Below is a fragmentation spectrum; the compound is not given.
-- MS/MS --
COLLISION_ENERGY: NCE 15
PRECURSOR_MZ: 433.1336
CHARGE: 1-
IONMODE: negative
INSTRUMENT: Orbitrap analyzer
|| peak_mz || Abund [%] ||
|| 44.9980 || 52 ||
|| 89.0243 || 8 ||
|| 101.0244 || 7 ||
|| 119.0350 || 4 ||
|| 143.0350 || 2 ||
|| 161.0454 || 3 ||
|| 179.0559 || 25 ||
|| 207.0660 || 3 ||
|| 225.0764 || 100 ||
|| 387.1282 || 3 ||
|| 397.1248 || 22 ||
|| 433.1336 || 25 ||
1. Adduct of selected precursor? [M+HCOO]-
2. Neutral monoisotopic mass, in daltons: 388.1369
3. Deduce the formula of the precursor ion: C18H25O12-
4. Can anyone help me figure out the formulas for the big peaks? 225.0764 C11H13O5-; 179.0559 C6H11O6-; 101.0244 C4H5O3-; 89.0243 C3H5O3-; 44.9980 CHO2-
5. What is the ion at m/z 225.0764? C11H13O5-
6. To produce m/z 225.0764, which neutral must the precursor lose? C7H12O7
7. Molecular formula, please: C17H24O10
8. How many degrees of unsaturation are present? 6
9. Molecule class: Terpene glycosides
10. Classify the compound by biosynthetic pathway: Terpenoids / Monoterpenoids / Iridoids monoterpenoids
11. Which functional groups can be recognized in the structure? ester, ketone, alcohol, methoxy, glycoside
12. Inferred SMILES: C(O)C1OC(OC2OC=C(C(=O)OC)C3C(=O)CC(C)C23)C(O)C(O)C1O
13. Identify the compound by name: Verbenalin
